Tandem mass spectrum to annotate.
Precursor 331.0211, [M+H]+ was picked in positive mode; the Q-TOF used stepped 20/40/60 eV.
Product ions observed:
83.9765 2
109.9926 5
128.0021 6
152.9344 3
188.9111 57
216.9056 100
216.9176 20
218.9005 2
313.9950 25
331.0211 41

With [M+H]+ as the ion type, we get M = 331.0211 - 1.0073 = 330.0138.
Elemental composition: C13H16BrClN2O, +1.1 ppm, RDBE 6.
Peak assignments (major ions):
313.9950 C13H14BrClNO+, loss of ammonia (H3N)
216.9056 C7H3BrClO+, loss of C6H14N2
188.9111 C6H3BrCl+, loss of C7H14N2O
109.9926 C6H3Cl+, loss of C7H14BrN2O
It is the C13H16BrClN2O compound drawn as NCC1CCN(C(=O)c2cc(Cl)ccc2Br)CC1.
